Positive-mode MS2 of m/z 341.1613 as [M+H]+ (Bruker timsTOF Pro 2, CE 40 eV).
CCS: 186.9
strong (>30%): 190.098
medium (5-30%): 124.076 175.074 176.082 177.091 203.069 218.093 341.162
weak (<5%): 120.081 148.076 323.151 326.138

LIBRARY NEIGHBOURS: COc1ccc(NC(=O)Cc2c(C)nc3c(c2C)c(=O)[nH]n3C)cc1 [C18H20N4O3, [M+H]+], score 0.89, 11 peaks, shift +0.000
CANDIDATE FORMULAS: C18H20N4O3 (+1.4 ppm), C13H20F4N4O2 (+5.2 ppm), C18H25FO3S (+9.3 ppm); 52 CHNOPSFCl formulas within 10 ppm
FORMULA: C18H20N4O3
FRAGMENTS: 218.093 C11H12N3O2+; 190.098 C10H12N3O+; 176.082 C9H10N3O+; 124.076 C7H10NO+
SMILES: COc1cccc(NC(=O)Cc2c(C)nc3c(c2C)c(=O)[nH]n3C)c1
